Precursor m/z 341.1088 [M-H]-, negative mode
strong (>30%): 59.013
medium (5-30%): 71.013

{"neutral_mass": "342.1162", "candidate_formulas": "C12H22O11 (-0.4 ppm), C25H14N2 (+1.1 ppm), C11H20F2N4O4S (-3.7 ppm); 37 CHNOPSFCl formulas within 5 ppm", "formula": "C12H22O11", "np_class": "Carbohydrates / Saccharides", "groups": "alcohol; glycoside", "name": "trehalose", "smiles": "OCC1OC(OC2OC(CO)C(O)C(O)C2O)C(O)C(O)C1O", "reported_from": "Caenorhabditis elegans, Streptomyces coelicolor, Streptomyces albidoflavus, among others", "instrument": "Orbitrap ID-X", "collision_energy": "NCE 60%"}
